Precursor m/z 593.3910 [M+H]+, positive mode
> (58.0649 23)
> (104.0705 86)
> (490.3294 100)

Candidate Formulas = C22H54FN8O7P (0.0 ppm), C31H52N4O7 (+0.2 ppm), C31H52F4N2O4 (-4.4 ppm); 97 CHNOPSFCl formulas within 5 ppm
Formula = C31H52N4O7
Diagnostic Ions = 58.0649 = dimethyliminium
Smiles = CCCCCCCCCCCCCC(=O)NC(COC(=O)CN(C)C)C(OC(=O)CN(C)C)c1ccc([N+](=O)[O-])cc1
Instrument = Orbitrap ID-X
Collision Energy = NCE 15
